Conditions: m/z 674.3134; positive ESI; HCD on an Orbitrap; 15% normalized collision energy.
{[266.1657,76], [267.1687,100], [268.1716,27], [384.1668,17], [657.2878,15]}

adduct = [M+NH4]+
neutral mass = 656.2793
formula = C30H44N2O14
fragments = 657.2878 C30H45N2O14+, 384.1668 C18H26NO8+
neutral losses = H3N (ammonia from the adduct) to 657.2878
smiles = O=C(OCOC(=O)C1CCCN1C(=O)CCCCC(=O)N1CCCC1C(=O)OCOC(=O)OC1CCOCC1)OC1CCOCC1
name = amyloid P-IN-1
